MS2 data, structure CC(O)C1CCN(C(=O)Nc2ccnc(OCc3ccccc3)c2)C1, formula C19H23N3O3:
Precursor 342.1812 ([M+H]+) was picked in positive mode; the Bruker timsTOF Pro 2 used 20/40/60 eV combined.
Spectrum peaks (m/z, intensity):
strong (>30%): 91.054 [C7H7+] 227.082 [C13H11N2O2+] 342.182 [C19H24N3O3+]
medium (5-30%): 98.097 [C6H12N+] 116.107 [C6H14NO+] 142.087 [C7H12NO2+] 149.035 [C7H5N2O2+]
weak (<5%): 121.040 [C6H5N2O+] 201.102 [C12H13N2O+]
